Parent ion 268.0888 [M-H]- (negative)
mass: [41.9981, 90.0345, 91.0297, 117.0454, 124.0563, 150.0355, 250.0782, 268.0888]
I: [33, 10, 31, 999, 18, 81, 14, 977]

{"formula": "C15H12FN3O", "diagnostic_ions": "41.9981 = cyanate", "rdbe": "11", "groups": "amide, benzene ring, pyridine, imidazole, aryl fluoride", "smiles": "Cc1cc(F)ccc1NC(=O)c1ccc2nccn2c1", "instrument": "Orbitrap ID-X", "collision_energy": "stepped or merged NCE 20/45/60"}
